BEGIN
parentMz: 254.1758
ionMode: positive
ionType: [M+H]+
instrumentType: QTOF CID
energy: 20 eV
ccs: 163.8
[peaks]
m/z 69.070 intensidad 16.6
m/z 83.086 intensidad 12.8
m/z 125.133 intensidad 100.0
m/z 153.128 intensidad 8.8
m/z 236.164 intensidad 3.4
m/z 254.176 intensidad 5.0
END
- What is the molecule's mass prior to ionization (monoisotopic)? 253.1678
- Identify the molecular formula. C14H23NO3
- MS2 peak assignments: 236.164 C14H22NO2+; 153.128 C10H17O+; 125.133 C9H17+; 83.086 C6H11+; 69.070 C5H9+
- Contained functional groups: lactone, amide
- Assigned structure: CC1CC(C(=O)NC2CCOC2=O)CC(C)(C)C1
